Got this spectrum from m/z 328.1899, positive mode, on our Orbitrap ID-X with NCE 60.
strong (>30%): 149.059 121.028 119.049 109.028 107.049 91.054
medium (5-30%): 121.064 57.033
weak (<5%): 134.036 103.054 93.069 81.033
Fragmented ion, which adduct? [M+H]+. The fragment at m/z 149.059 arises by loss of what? C11H17NO. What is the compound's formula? C20H25NO3. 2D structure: CC(C)(C)NCc1ccc(OCC2COc3ccccc3O2)cc1.
